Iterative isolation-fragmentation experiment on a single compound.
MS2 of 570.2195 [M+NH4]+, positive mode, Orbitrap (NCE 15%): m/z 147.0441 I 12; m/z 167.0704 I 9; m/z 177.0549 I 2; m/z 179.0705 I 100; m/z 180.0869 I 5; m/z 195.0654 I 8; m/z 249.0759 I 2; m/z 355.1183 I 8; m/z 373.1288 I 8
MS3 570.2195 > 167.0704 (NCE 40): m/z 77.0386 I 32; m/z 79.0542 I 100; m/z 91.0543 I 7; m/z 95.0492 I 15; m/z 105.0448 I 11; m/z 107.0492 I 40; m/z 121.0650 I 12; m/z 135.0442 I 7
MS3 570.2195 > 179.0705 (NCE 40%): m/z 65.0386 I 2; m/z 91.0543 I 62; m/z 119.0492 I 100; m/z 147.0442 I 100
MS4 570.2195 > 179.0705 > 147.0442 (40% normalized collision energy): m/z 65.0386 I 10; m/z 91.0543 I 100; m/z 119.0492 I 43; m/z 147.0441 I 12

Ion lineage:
C26H36NO13+ -(C17H25NO10)-> C9H11O3+
C26H36NO13+ -(C16H25NO10)-> C10H11O3+ -(CH4O)-> C9H7O2+
- Give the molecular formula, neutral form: C26H32O13
- Class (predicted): Lignans, neolignans and related compounds / Lignan glycosides
- Canonical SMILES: COc1cc(C2OCC3(O)C(c4ccc(OC5OC(CO)C(O)C(O)C5O)c(OC)c4)OCC23O)ccc1O
- Which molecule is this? Prinsepiol-4-O-Beta-D-Glucopyranoside
- Anyone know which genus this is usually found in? Valeriana
